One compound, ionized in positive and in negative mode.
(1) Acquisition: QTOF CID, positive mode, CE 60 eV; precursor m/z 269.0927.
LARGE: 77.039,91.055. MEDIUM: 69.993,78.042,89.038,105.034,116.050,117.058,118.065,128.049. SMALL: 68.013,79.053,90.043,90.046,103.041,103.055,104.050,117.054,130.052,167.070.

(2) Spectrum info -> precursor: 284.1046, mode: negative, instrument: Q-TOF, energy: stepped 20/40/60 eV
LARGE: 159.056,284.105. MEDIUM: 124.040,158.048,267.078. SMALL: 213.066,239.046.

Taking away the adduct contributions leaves 285.1120 from 269.0927 as [M+H-NH3]+, 285.1119 from 284.1046 as [M-H]-.
What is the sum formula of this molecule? C15H15N3O3
Top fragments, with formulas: from the [M+H-NH3]+ precursor, 128.049 C9H6N+, 118.065 C8H8N+, 117.058 C8H7N+, 116.050 C8H6N+, 77.039 C6H5+
Structure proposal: NC(=O)C1CCC1C(=O)Nc1cc(-c2ccccc2)on1
